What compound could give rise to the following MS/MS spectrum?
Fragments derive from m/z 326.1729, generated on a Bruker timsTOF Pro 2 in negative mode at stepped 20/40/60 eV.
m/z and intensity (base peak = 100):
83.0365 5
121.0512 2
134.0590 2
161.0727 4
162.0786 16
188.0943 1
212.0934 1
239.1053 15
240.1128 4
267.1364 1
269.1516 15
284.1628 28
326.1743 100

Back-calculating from [M-H]-, 326.1729 + 1.0073 yields a neutral mass of 327.1802 Da.
At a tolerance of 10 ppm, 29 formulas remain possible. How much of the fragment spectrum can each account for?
C12H26FN3O6 -1.2 ppm, 100%
C16H21N7O -1.8 ppm, 100%
C15H25N3O5 +2.3 ppm, 96%
C13H30NO6P -2.7 ppm, 99%
Tie-break: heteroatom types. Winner C16H21N7O (-1.8 ppm, RDBE 10); runner-up C12H26FN3O6 needs more element kinds.
Major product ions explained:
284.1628 C14H18N7-, loss of C2H2O
162.0786 C7H8N5-, loss of C9H12N2O
161.0727 C9H9N2O-, loss of C7H11N5
These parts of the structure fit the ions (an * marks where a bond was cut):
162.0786 *Nc1cc(CC)nc2ncnn12
Candidate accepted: CCc1cc(NC2CCC(Cc3nnc(C)o3)C2)n2ncnc2n1, C16H21N7O.
Closely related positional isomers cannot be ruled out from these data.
